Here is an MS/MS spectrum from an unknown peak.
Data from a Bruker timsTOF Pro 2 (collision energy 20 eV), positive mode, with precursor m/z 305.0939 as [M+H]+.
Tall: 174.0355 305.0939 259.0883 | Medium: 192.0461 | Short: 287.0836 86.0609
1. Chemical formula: C15H13FN2O4
2. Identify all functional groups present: carboxylic acid; amide; benzene ring; pyridine; morpholine; aryl fluoride
3. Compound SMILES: O=C(O)C1COCCN1C(=O)c1cc(F)cc2cccnc12
